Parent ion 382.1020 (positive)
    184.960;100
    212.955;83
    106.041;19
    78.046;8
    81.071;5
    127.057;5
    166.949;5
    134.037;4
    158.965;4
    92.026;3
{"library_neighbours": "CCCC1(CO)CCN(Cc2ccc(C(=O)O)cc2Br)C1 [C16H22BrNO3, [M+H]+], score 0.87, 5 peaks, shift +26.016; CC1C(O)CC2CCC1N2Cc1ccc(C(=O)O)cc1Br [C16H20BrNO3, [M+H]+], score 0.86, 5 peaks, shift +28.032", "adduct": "[M+H]+", "formula": "C18H24BrNO3", "precursor_ion": "C18H25BrNO3+", "fragments": "212.955 C8H6BrO2+; 184.960 C7H6BrO+; 106.041 C7H6O+; 81.071 C6H9+; 78.046 C6H6+", "smiles": "O=C(O)c1ccc(CN2CCC(O)C(C3CCCC3)C2)c(Br)c1", "instrument": "Bruker timsTOF Pro 2", "collision_energy": "60 eV", "ccs": "181.1"}
